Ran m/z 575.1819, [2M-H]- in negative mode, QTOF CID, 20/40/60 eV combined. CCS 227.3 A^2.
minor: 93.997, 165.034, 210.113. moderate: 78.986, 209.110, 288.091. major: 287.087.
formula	C12H17FN2O3S
smiles	CC(NS(C)(=O)=O)C(=O)NCCc1ccc(F)cc1
